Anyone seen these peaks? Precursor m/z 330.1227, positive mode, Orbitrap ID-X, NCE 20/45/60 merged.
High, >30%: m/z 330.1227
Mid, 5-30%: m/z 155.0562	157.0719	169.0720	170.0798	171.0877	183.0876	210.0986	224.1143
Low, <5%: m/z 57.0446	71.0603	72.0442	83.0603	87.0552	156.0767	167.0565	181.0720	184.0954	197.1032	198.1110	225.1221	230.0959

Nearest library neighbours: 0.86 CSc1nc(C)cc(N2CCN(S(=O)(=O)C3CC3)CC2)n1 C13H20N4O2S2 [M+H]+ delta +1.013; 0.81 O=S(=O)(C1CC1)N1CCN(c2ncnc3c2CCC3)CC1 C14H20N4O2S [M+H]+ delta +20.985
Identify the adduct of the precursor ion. [M+H]+
Monoisotopic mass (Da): 329.1158
Which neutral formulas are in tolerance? C12H19N5O4S (-1.1 ppm), C12H17ClFN7O (-3.9 ppm), C9H20FN5O5S (-4.5 ppm); 28 CHNOPSFCl formulas within 5 ppm
Predicted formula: C12H19N5O4S
Proposed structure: COc1nc(OC)nc(N2CCN(S(=O)(=O)C3CC3)CC2)n1
